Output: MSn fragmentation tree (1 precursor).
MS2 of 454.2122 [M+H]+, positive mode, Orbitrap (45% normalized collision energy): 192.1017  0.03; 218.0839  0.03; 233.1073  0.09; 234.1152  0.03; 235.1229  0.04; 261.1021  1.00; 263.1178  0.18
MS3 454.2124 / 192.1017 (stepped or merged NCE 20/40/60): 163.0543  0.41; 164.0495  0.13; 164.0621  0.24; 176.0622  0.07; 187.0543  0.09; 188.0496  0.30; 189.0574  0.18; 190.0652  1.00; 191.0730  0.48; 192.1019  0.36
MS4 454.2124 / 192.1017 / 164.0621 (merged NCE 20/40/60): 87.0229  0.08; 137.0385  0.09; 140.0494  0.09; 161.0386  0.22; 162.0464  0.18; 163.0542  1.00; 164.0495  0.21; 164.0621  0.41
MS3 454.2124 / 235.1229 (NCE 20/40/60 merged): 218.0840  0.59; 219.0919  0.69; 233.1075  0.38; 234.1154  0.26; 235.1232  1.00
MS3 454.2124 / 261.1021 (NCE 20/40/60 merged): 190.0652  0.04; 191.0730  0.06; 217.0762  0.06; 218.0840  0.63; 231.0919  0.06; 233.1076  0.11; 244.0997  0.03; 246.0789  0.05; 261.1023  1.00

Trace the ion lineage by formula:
C28H28N3O3+, minus C17H14N2O gives C11H14NO2+
C28H28N3O3+, minus C12H13NO3 gives C16H15N2+
C28H28N3O3+, minus C11H15NO2 gives C17H13N2O+
Question: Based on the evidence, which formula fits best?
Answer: C28H27N3O3
Question: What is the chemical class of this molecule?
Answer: Organoheterocyclic compounds > Pyrroles > Substituted pyrroles
Question: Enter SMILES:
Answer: COc1cc2c(cc1OC)CN(C(=O)C=Cc1c(-c3ccccc3)n(C)c3ncccc13)CC2
Question: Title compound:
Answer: SIS3 free base
